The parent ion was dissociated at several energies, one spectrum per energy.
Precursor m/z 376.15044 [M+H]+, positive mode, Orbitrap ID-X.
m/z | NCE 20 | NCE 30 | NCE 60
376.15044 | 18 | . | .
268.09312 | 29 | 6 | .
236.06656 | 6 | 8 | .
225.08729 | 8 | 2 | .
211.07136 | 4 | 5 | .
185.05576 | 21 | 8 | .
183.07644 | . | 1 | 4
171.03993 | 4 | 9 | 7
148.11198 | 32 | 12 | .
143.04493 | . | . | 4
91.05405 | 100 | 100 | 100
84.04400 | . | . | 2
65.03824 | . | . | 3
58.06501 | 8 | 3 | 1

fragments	268.09312 C11H14N3O5+; 185.05576 C7H9N2O4+; 148.11198 C10H14N+; 91.05405 C7H7+
formula	C18H21N3O6
smiles	c1ccc(COC(=O)NC(C)(C)c2nc(C(=O)OC)c(O)c(=O)n2C)cc1
